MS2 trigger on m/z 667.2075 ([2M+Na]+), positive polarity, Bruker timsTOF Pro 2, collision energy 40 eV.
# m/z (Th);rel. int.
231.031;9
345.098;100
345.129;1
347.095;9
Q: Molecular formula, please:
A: C16H19ClN2O3
